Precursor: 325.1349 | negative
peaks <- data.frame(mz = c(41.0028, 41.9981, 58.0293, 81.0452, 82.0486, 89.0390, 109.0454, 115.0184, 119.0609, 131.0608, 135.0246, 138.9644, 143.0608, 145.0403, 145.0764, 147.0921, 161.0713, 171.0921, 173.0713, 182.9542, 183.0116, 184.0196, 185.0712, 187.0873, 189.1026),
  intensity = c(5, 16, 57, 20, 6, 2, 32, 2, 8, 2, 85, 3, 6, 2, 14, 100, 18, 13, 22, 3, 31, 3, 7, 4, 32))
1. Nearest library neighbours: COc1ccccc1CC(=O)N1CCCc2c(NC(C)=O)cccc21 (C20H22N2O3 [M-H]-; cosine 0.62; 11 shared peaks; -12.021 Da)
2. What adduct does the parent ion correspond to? [M-H]-
3. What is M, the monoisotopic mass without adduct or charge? 326.1431
4. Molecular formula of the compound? C19H19FN2O2
5. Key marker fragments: 41.9981 = cyanate
6. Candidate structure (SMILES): C1Cc2c(NC(C)=O)cccc2N(C(=O)Cc2cccc(F)c2)C1
7. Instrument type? Orbitrap ID-X
8. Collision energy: NCE 60
